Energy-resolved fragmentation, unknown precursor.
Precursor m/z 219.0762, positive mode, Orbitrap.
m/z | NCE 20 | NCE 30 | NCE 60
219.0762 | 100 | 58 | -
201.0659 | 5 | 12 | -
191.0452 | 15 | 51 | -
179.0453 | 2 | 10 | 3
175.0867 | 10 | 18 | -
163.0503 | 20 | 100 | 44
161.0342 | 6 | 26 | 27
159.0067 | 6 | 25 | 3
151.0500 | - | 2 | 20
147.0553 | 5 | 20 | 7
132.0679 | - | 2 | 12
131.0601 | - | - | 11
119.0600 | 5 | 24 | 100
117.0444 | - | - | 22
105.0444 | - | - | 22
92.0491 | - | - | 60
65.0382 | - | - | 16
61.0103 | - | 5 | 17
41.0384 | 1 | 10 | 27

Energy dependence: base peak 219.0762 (C11H11N2O3+) at low CE -> 119.0600 (C7H7N2+) at high CE.
{"adduct": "[M+H]+", "fragments": "201.0659 C11H9N2O2+; 191.0452 C9H7N2O3+; 179.0453 C8H7N2O3+; 175.0867 C10H11N2O+; 163.0503 C8H7N2O2+; 161.0342 C8H5N2O2+; 151.0500 C7H7N2O2+; 147.0553 C8H7N2O+", "formula": "C11H10N2O3", "smiles": "O=C(O)c1ccc2[nH]c(=O)n(C3CC3)c2c1"}
